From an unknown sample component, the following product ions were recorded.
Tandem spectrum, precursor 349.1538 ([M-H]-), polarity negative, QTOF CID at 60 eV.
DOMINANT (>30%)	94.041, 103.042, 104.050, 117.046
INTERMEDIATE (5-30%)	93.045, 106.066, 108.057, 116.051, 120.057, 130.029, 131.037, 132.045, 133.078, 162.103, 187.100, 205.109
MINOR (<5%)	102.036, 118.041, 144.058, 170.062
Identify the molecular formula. C17H18N8O. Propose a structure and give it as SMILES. O=C(Nc1ccc(-c2nnn[nH]2)cc1)C1CCN(c2cnccn2)CC1. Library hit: 1-(pyrazin-2-yl)-N-[4-(1H-1,2,3,4-tetrazol-5-yl)phenyl]piperidine-4-carboxamide.
